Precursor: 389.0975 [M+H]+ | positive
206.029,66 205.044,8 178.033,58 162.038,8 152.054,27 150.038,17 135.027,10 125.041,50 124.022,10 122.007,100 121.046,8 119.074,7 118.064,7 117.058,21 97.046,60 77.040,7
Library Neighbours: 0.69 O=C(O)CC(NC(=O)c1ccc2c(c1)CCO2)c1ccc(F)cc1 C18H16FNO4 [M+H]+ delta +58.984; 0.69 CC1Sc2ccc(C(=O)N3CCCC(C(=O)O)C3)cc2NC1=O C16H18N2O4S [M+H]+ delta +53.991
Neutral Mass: 388.0893
Formula: C19H17FN2O4S
Precursor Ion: C19H18FN2O4S+
Groups: carboxylic acid, amide, lactam, thioether, benzene ring, aryl fluoride
Smiles: CC1Sc2ccc(C(=O)NC(CC(=O)O)c3ccc(F)cc3)cc2NC1=O
Instrument: Bruker timsTOF Pro 2
Collision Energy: 60 eV
Ccs: 195.8
